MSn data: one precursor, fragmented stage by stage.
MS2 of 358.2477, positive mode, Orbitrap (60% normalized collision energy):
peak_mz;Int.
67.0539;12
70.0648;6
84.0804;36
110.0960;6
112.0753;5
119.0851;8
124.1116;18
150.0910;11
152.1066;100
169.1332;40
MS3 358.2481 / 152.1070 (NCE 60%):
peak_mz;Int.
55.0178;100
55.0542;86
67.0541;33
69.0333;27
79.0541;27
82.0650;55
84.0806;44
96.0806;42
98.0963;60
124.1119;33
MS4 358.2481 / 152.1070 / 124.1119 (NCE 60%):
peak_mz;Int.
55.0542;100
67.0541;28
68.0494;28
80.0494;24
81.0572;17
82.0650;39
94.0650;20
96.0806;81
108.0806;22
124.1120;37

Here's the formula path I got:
C21H32N3O2+, minus C12H18N2O gives C9H14NO+, minus CO gives C8H14N+
1. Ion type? [M+H]+
2. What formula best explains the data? C21H31N3O2
3. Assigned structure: Cc1cc(C)cc(CC(C)NC(=O)N2CCCCC2C2CNC(=O)C2)c1
4. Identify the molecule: N-[1-(3,5-dimethylphenyl)propan-2-yl]-2-(5-oxopyrrolidin-3-yl)piperidine-1-carboxamide
